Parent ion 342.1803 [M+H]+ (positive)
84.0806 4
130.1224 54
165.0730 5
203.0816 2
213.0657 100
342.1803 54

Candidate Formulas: C11H27N5O5S (-0.8 ppm), C14H32ClN3S2 (+1.2 ppm), C19H23N3O3 (-2.7 ppm), C12H28FN5OS2 (+3.2 ppm); 19 CHNOPSFCl formulas within 5 ppm
Formula: C19H23N3O3
Fragments: 213.0657 C12H9N2O2+, 130.1224 C7H16NO+, 84.0806 C5H10N+
Diagnostic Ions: 84.0806 = tetrahydropyridinium (piperidine type)
Rdbe: 10
Smiles: N1(C(=O)Cn2cnc(-c3ccccc3)cc2=O)CCCC(OCC)C1
Instrument: Orbitrap ID-X
Collision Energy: 20% (normalized)
